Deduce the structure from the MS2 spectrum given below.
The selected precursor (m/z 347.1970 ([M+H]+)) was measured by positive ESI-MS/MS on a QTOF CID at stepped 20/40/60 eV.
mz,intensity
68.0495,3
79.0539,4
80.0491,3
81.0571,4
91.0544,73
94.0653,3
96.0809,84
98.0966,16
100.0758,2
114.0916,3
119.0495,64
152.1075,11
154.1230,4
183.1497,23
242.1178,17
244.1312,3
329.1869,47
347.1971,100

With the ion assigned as [M+H]+, the free molecule has mass 347.1970 - 1.0073 = 346.1897.
Considering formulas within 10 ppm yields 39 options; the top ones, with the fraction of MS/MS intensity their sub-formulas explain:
C12H26N8O2S -0.6 ppm, 93%
C19H26N2O4 +1.3 ppm, 97%
C13H27N6O3P +4.3 ppm, 97%
Tie-break: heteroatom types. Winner C19H26N2O4 (+1.3 ppm, RDBE 8); runner-up C13H27N6O3P needs more element kinds.
Taking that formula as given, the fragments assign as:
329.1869 C19H25N2O3+, loss of water (H2O)
242.1178 C15H16NO2+, loss of C4H11NO2
183.1497 C10H19N2O+, loss of C9H8O3
152.1075 C9H14NO+, loss of C10H13NO3
119.0495 C8H7O+, loss of C11H20N2O3
98.0966 C6H12N+, loss of C13H15NO4
96.0809 C6H10N+, loss of C13H17NO4
91.0544 C7H7+, loss of C12H20N2O4; benzyl/tropylium
79.0539 C6H7+, loss of C13H20N2O4
The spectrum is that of 1-(2,3-dihydro-1-benzofuran-3-carbonyl)-4-[(morpholin-4-yl)methyl]piperidin-4-ol, C19H26N2O4, SMILES C1COCCN1CC1(O)CCN(C(=O)C2COc3ccccc32)CC1.
